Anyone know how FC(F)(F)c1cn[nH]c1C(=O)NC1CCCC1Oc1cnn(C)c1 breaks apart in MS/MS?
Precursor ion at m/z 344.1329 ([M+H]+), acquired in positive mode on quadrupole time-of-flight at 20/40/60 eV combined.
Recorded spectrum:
84.0813 : 340 C5H10N+ / 87.0045 : 86 / 99.0562 : 142 C4H7N2O+ / 115.9950 : 27 / 120.0199 : 159 /
140.0261 : 27 / 143.0061 : 181 / 159.0559 : 22 / 160.0329 : 169 / 163.0123 : 999 C5H2F3N2O+ /
165.1032 : 38 / 180.0387 : 136 C5H5F3N3O+ / 186.0672 : 57 / 206.0734 : 104 / 226.0796 : 232 /
246.0853 : 764 C10H11F3N3O+ / 284.1144 : 22 C14H14N5O2+ / 304.1215 : 31 C14H15FN5O2+ / 324.1271 : 36 C14H16F2N5O2+ / 344.1335 : 871 C14H17F3N5O2+
CCS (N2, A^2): 171.8
